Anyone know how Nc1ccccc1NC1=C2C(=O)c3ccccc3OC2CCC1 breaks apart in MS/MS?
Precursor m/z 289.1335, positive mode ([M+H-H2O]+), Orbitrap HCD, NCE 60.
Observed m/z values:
| m/z | relative abundance | annotation |
| ----- | ----- | ----- |
| 92.0491 | 38 | C6H6N+ |
| 119.0600 | 35 |  |
| 132.0678 | 67 | C8H8N2+ |
| 168.0805 | 36 | C12H10N+ |
| 181.0644 | 25 | C13H9O+ |
| 182.0835 | 27 | C12H10N2+ |
| 195.0913 | 75 | C13H11N2+ |
| 211.0863 | 65 | C13H11N2O+ |
| 222.0911 | 28 | C15H12NO+ |
| 261.1017 | 100 | C17H13N2O+ |
| 261.1377 | 28 | C18H17N2+ |
| 289.1335 | 33 | C19H17N2O+ |
